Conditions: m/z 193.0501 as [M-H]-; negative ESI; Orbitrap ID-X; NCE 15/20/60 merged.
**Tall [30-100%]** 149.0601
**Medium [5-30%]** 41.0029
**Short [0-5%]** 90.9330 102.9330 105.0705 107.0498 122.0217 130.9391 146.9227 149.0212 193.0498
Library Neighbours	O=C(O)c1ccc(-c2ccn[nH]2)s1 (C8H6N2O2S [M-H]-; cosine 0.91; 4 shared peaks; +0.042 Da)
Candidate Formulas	C8H12F2OS (-1.6 ppm), C5H11ClN4O2 (+1.7 ppm), C10H10O4 (-2.7 ppm), C11H11FS (+4.3 ppm)
Formula	C10H10O4
Fragments	149.0601 C9H9O2-, 41.0029 C2HO-
Groups	carboxylic acid; phenol; benzene ring
Smiles	O=C(O)C1COc2cc(O)ccc2C1
